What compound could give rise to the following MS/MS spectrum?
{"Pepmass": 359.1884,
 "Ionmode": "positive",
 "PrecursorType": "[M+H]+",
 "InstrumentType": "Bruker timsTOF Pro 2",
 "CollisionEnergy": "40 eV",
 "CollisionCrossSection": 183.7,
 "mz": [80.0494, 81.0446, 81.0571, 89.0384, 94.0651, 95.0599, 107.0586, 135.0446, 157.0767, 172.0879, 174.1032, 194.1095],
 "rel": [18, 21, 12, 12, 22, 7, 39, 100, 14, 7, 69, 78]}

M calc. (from [M+H]+): 359.1884 - 1.0073 = 358.1811 Da
Elemental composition C19H23FN4O2 (+1.7 ppm, RDBE 10), picked from 62 formulas within 10 ppm.
Major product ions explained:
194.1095 C10H13FN3+, loss of C9H11NO2
135.0446 C8H7O2+, loss of C11H17FN4
107.0586 C6H7N2+, loss of C13H17FN2O2
94.0651 C6H8N+, loss of C13H16FN3O2
81.0446 C4H5N2+, loss of C15H19FN2O2
The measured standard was N-{[(2S,4S)-4-fluoro-1-[(pyrimidin-2-yl)methyl]pyrrolidin-2-yl]methyl}-3-(hydroxymethyl)-N-methylbenzamide (C19H23FN4O2), SMILES CN(CC1CC(F)CN1Cc1ncccn1)C(=O)c1cccc(CO)c1.
Note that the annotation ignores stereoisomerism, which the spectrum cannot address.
